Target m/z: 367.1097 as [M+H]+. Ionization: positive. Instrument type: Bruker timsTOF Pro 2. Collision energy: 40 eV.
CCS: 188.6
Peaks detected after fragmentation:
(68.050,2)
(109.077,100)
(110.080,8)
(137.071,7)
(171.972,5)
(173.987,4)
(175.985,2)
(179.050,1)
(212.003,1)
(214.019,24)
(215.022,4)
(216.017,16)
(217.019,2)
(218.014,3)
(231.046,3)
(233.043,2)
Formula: C17H20Cl2N4O
Smiles: Cc1nn(C)cc1CC(=O)NC1CCN(c2ccc(Cl)cc2Cl)C1
